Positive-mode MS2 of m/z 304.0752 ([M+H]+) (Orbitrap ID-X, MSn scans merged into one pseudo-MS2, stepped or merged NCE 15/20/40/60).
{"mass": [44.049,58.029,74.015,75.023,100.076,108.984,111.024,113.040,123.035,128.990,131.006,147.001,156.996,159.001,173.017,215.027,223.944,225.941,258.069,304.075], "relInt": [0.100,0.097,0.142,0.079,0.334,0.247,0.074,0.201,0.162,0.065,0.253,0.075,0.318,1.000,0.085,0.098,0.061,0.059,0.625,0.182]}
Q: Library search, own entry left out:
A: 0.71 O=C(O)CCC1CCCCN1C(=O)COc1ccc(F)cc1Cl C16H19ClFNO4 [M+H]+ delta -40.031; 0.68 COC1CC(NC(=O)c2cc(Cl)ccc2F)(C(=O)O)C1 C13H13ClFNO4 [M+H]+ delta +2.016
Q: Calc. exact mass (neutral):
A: 303.0674
Q: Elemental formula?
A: C13H15ClFNO4
Q: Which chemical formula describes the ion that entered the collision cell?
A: C13H16ClFNO4+
Q: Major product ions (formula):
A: 258.069 C12H14ClFNO2+, 159.001 C7H5ClFO+, 131.006 C6H5ClF+, 113.040 C6H6FO+, 108.984 C6H2Cl+, 100.076 C5H10NO+, 74.015 C6H2+, 44.049 C2H6N+
Q: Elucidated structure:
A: CN(CCCC(=O)O)C(=O)COc1ccc(F)cc1Cl
